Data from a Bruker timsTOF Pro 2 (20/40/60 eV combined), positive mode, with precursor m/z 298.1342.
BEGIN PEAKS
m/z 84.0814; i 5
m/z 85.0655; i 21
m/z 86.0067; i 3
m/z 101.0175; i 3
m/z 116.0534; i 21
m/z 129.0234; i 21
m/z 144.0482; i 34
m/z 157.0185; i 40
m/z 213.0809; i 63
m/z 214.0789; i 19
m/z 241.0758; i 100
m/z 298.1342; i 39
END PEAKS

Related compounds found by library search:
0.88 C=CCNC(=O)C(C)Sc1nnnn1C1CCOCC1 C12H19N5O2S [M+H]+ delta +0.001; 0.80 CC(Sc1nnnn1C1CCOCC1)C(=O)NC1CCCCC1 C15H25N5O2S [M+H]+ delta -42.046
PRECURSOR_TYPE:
[M+H]+
Anyone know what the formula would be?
C12H19N5O2S
Major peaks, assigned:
241.0758 C9H13N4O2S+, 213.0809 C8H13N4OS+, 157.0185 C4H5N4OS+, 144.0482 C6H10NOS+, 129.0234 C3H5N4S+
Functional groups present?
amide, thioether
Canonical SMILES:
CC(Sc1nnnn1C1CCOCC1)C(=O)NC1CC1
